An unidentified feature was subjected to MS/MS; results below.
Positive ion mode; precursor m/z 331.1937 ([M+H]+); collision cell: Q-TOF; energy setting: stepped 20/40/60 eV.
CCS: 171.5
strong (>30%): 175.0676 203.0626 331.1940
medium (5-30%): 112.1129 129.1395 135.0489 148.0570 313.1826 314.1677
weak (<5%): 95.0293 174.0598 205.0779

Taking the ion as [M+H]+, the neutral mass is 331.1937 - 1.0073 = 330.1864 Da.
Considering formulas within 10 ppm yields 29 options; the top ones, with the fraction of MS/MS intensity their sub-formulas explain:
C18H23FN4O +2.5 ppm, 100%
C8H21F3N10O +3.7 ppm, 98%
C10H27FN6O3S +4.5 ppm, 64%
C13H23F5N4 +6.5 ppm, 60%
C13H26N6O2S +8.0 ppm, 70%
Most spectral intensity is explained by C18H23FN4O; it sits at +2.5 ppm with RDBE 9.
Identify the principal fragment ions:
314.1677 C18H21FN3O+, loss of ammonia (H3N)
313.1826 C18H22FN4+, loss of water (H2O)
203.0626 C11H8FN2O+, loss of C7H16N2
175.0676 C10H8FN2+, loss of C8H16N2O
112.1129 C7H14N+, loss of C11H10FN3O
Q: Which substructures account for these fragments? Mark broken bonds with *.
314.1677 *C(C)C1CCCN(C(=O)Cc2ccn(-c3ccc(F)cc3)n2)C1
203.0626 *C(=O)Cc1ccn(-c2ccc(F)cc2)n1
175.0676 *Cc1ccn(-c2ccc(F)cc2)n1
Verdict: CC(N)C1CCCN(C(=O)Cc2ccn(-c3ccc(F)cc3)n2)C1 (formula C18H23FN4O).
